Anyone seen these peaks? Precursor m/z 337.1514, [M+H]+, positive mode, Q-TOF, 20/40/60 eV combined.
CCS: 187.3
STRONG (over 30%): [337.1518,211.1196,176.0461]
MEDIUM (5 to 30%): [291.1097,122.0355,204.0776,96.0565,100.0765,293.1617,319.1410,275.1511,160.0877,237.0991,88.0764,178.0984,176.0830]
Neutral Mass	336.1434
Formula	C15H20N4O5
Rdbe	8
Smiles	O=C(Cn1cc(NC(=O)C2(C(=O)O)CCC2)cn1)N1CCOCC1
